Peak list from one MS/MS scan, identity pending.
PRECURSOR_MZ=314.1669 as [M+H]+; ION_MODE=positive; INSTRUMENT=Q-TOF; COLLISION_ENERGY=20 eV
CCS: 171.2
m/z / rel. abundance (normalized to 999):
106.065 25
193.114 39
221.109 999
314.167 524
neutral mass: 313.1590
precursor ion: C18H21FN3O+
fragments: 221.109 C12H14FN2O+, 193.114 C11H14FN2+
formula: C18H20FN3O
rdbe: 10
groups: lactam, tertiary amine, benzene ring, pyridine, aryl fluoride
smiles: CN(CCc1ccccn1)C1CCN(c2ccccc2F)C1=O
